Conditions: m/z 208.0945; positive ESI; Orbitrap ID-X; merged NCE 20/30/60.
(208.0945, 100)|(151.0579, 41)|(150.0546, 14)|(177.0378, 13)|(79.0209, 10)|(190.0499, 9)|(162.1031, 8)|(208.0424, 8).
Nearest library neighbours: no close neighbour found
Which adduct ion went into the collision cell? [M+Na]+
What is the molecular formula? C9H15NO3
Formula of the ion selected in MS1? C9H15NNaO3+
Product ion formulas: 150.0546 C8H8NO2+
Which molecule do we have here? 2-(2-oxoazocan-1-yl)acetic acid
Assigned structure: O=C1CCCCCCN1CC(=O)O
